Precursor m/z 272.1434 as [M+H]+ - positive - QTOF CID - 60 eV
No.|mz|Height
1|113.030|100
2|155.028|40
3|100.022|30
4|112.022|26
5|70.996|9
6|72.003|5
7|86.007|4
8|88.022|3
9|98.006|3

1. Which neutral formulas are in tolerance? C12H18F5N (+0.7 ppm), C12H21N3O2S (+2.5 ppm), C10H23FNO4P (+4.6 ppm), C9H20ClF2N5 (-5.2 ppm); 16 CHNOPSFCl formulas within 10 ppm
2. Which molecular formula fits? C12H21N3O2S
3. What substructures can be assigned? alcohol, urea, thiazole
4. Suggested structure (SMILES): C(CO)(CC(C)C)NC(=O)NCc1cnc(C)s1
5. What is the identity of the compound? 3-(1-hydroxy-4-methylpentan-2-yl)-1-[(2-methyl-1,3-thiazol-5-yl)methyl]urea
